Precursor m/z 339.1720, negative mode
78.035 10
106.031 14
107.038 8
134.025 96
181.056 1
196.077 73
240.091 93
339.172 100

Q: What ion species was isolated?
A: [M-H]-
Q: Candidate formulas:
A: C13H30ClN4O2P (-0.6 ppm), C20H24N2O3 (+1.7 ppm), C12H28N4O5S (+3.6 ppm), C13H21FN8O2 (+6.3 ppm), C18H23F3N2O (+8.9 ppm); 40 CHNOPSFCl formulas within 10 ppm
Q: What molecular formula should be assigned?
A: C20H24N2O3
Q: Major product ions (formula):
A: 240.091 C14H12N2O2-, 134.025 C7H4NO2-, 107.038 C6H5NO-, 106.031 C6H4NO-, 78.035 C5H4N-
Q: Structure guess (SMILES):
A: c1cc(NC(=O)CCc2cccnc2)ccc1OCC1CCOCC1
Q: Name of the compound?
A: N-{4-[(oxan-4-yl)methoxy]phenyl}-3-(pyridin-3-yl)propanamide
Q: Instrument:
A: Bruker timsTOF Pro 2
Q: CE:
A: 20/40/60 eV combined
Q: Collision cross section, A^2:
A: 198.4
